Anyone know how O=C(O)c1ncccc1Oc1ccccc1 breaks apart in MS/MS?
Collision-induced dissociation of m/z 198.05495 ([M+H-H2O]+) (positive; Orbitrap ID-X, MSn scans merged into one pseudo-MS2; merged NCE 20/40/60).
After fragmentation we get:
#Peak m/z	height	assignment
63.02285	0.12	C5H3+
65.03850	0.11	C5H5+
86.00326	0.03
89.03849	0.18
115.05411	0.81
141.05717	0.07	C10H7N+
142.06504	0.18	C10H8N+
170.06002	0.13	C11H8NO+
198.05495	1.00	C12H8NO2+
